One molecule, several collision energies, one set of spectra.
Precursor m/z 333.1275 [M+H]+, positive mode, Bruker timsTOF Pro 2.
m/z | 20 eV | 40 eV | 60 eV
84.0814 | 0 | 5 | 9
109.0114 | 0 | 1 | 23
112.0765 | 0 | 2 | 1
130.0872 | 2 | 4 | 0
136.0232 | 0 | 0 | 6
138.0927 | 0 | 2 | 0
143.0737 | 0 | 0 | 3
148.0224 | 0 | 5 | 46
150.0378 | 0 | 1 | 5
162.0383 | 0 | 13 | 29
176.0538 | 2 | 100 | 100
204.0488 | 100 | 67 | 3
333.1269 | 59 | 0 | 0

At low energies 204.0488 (C11H10NOS+) dominates the spectrum; 176.0538 (C10H10NS+) does so at high energies.
Question: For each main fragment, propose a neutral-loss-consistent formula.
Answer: 204.0488 C11H10NOS+; 176.0538 C10H10NS+; 162.0383 C9H8NS+; 148.0224 C8H6NS+
Question: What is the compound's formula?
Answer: C17H20N2O3S
Question: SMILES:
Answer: CC1(C(=O)O)CCN(C(=O)CCCc2nc3ccccc3s2)C1
Question: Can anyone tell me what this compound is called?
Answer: 1-[4-(1,3-benzothiazol-2-yl)butanoyl]-3-methylpyrrolidine-3-carboxylic acid
